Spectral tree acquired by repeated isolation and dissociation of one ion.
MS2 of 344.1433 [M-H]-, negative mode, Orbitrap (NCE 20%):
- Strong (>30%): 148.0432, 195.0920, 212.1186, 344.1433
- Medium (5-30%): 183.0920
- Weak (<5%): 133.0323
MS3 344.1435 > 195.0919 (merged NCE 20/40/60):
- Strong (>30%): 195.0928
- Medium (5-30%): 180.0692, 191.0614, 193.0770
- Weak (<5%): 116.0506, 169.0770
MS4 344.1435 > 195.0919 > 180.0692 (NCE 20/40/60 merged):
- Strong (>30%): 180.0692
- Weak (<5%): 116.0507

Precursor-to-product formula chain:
C18H22N3O2S- -(C5H11NO2S)-> C13H11N2- -(CH3)-> C12H8N2-
formula: C18H23N3O2S
smiles: O=S(=O)(CCC1CC1)N1CCCC1c1ncc(-c2ccccc2)[nH]1
